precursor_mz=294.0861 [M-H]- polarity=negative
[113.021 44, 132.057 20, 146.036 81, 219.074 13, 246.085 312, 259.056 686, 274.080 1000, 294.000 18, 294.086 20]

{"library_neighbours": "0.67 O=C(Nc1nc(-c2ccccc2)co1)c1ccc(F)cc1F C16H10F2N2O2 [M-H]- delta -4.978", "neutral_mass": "295.0932", "formula": "C14H12F3N3O", "fragments": "274.080 C14H10F2N3O-, 259.056 C13H7F2N3O-, 246.085 C13H10F2N3-", "groups": "amide; benzene ring; pyridine; aryl fluoride", "smiles": "CN(CC(=O)Nc1cc(F)cc(F)c1)c1ncccc1F", "instrument": "Bruker timsTOF Pro 2", "collision_energy": "20 eV", "ccs": "177.0"}
